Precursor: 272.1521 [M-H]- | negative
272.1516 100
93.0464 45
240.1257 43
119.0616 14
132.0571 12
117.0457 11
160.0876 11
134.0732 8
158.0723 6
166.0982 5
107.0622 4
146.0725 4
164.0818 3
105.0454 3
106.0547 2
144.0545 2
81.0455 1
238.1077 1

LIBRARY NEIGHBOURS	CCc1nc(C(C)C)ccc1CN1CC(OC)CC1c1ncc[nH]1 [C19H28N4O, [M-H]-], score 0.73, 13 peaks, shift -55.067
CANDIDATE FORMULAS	C14H19N5O (+1.5 ppm), C14H27NS2 (+3.2 ppm), C13H24ClN3O (-5.2 ppm), C13H23NO5 (+6.4 ppm), C8H21F2N5O3 (-6.8 ppm); 9 CHNOPSFCl formulas within 10 ppm
FORMULA	C14H19N5O
SMILES	COC1CC(c2ncc[nH]2)N(Cc2cnc(C)nc2)C1
INSTRUMENT	Bruker timsTOF Pro 2
COLLISION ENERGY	stepped 20/40/60 eV
CCS	167.3
